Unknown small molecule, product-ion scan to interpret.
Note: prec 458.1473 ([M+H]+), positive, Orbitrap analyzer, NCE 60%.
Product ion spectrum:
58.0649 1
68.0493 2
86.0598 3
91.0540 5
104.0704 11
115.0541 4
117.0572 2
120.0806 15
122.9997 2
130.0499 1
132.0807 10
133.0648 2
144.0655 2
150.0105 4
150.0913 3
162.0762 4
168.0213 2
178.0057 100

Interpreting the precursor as [M+H]+ gives M = 458.1473 - 1.0073, i.e. 457.1400 Da.
Taking C23H24ClN3O5 from the 134 candidates at 5 ppm (-0.9 ppm error, RDBE 13).
Subformula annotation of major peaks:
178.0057 C9H5ClNO+, loss of C14H20N2O4
162.0762 C6H12NO4+, loss of C17H13ClN2O
150.0105 C8H5ClN+, loss of C15H20N2O5
132.0807 C9H10N+, loss of C14H15ClN2O5
120.0806 C8H10N+, loss of C15H15ClN2O5
115.0541 C9H7+, loss of C14H18ClN3O5
104.0704 C4H10NO2+, loss of C19H15ClN2O3
91.0540 C7H7+, loss of C16H18ClN3O5; benzyl/tropylium
86.0598 C4H8NO+, loss of C19H17ClN2O4
Likely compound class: Indolecarboxylic acids and derivatives
Identified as Ingliforib (C23H24ClN3O5); SMILES: O=C(NC(Cc1ccccc1)C(O)C(=O)N1CC(O)C(O)C1)c1cc2cc(Cl)ccc2[nH]1
